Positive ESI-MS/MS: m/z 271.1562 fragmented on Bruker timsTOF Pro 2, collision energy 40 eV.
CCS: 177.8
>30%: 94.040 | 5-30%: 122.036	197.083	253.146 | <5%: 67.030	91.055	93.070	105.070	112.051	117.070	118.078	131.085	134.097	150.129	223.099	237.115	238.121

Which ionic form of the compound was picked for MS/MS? [M+H]+. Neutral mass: 270.1481. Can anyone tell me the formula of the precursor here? C15H19N4O+. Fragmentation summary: 253.146 C15H17N4+; 122.036 C5H4N3O+; 94.040 C4H4N3+. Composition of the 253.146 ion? C15H17N4+. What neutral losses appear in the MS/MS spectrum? H2O (water) to 253.146. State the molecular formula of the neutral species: C15H18N4O. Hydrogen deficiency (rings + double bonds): 9. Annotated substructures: amide; aniline nitrogen; benzene ring. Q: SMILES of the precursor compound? CC(C)(C)c1ccc(NC(=O)c2nccnc2N)cc1.
